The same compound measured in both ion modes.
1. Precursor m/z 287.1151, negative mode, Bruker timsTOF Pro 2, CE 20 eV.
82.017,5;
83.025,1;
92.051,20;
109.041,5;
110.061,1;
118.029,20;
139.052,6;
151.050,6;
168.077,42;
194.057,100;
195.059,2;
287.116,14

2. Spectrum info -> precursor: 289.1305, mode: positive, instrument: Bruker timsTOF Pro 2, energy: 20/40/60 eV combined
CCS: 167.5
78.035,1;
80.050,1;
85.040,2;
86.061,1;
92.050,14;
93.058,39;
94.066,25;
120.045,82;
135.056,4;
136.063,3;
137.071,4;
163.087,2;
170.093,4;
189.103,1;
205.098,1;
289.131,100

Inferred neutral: 288.1224 from 287.1151 as [M-H]-; 288.1232 from 289.1305 as [M+H]+
FORMULA: C14H16N4O3
FRAGMENTS: from the [M-H]- precursor, 194.057 C8H8N3O3-; 168.077 C7H10N3O2-; 151.050 C7H7N2O2-; 118.029 C7H4NO-; 92.051 C6H6N-
SMILES: c1cc(CC(=O)NC2COCC2Oc2cn[nH]c2)ccn1
NAME: N-[(3S,4S)-4-(1H-pyrazol-4-yloxy)oxolan-3-yl]-2-(pyridin-4-yl)acetamide
